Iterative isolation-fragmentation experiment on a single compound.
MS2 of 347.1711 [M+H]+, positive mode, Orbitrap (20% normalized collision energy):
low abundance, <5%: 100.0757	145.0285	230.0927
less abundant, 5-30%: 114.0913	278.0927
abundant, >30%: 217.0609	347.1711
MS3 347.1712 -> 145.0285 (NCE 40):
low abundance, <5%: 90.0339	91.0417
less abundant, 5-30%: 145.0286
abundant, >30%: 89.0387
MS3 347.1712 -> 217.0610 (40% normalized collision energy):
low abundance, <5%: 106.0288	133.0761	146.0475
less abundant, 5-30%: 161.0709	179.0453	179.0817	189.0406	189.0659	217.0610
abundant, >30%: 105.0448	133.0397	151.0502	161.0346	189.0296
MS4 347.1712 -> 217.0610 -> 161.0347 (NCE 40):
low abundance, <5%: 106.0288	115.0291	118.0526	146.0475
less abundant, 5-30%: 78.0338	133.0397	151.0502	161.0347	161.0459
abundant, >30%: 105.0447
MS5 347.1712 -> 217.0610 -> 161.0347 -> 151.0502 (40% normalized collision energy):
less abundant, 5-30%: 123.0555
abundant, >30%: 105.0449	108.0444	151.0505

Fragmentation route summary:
C17H23N4O4+ -(C6H14N2O)-> C11H9N2O3+ -(C3H4O)-> C8H5N2O2+
- What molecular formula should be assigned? C17H22N4O4
- What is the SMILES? CCn1c(=O)c(=O)[nH]c2cc(C(=O)NCC3CN(C)CCO3)ccc21
